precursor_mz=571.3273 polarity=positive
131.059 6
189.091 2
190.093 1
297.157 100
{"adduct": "[2M+Na]+", "formula": "C16H22N2O2", "precursor_ion": "C32H44N4NaO4+", "smiles": "O=C(O)C1(n2cc(C3CC3)cn2)CCCC2(CCC2)C1", "instrument": "Bruker timsTOF Pro 2", "collision_energy": "20/40/60 eV combined", "ccs": "244.4"}
